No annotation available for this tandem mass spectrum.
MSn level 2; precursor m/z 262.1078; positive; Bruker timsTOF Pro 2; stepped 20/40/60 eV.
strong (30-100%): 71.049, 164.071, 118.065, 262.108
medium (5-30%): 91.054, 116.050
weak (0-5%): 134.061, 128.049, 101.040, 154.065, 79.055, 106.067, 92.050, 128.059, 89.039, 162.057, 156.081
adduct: [M+H]+
formula: C14H15NO4
smiles: O=C(O)C1CN(C(=O)C2CCCO2)c2ccccc21
